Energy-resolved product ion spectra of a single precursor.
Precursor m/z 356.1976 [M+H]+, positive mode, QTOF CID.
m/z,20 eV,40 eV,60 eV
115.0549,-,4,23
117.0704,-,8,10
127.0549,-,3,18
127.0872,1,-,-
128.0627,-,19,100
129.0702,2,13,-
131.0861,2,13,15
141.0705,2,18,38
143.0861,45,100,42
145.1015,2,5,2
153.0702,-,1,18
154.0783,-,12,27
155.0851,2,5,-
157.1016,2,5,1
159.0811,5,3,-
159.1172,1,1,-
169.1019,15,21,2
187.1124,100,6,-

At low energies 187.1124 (C13H15O+) dominates the spectrum; 128.0627 (C10H8+) does so at high energies.
Formula: C20H25N3O3
Smiles: CCc1onc(C)c1NC(=O)NC1c2ccccc2CC12CCOCC2
Name: 1-{1,3-dihydrospiro[indene-2,4'-oxan]-3-yl}-3-(5-ethyl-3-methyl-1,2-oxazol-4-yl)urea
